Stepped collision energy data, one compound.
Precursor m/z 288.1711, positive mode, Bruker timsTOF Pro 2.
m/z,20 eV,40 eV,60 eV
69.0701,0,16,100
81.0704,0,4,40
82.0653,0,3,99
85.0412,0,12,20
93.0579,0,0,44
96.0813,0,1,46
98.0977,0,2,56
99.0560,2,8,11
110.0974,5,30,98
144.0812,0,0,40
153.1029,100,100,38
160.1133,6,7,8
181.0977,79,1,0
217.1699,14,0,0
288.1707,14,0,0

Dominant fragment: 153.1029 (C8H13N2O+) at low energy, 69.0701 (C5H9+) at high energy.
adduct	[M+H-NH3]+
fragments	153.1029 C8H13N2O+; 110.0974 C7H12N+; 99.0560 C4H7N2O+; 98.0977 C6H12N+; 96.0813 C6H10N+; 93.0579 C6H7N+; 85.0412 C3H5N2O+; 82.0653 C5H8N+
formula	C16H24N4O2
smiles	O(C)c1cccc(CNC(=O)N2CCC3CCN(C)CC32)n1
